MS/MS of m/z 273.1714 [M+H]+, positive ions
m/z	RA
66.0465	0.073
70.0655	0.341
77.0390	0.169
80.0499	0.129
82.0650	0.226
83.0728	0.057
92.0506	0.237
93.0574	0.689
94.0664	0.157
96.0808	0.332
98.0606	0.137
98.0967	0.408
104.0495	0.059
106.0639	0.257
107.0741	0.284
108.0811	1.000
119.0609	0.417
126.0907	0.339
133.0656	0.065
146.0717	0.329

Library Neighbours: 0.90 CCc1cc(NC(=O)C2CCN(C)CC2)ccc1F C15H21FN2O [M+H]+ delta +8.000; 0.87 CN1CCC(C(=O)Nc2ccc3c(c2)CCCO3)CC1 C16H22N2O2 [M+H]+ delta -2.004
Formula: C15H20N4O
Smiles: Cc1n[nH]c2cc(NC(=O)C3CCN(C)CC3)ccc12
Instrument: Bruker timsTOF Pro 2
Collision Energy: 60 eV
Ccs: 171.7
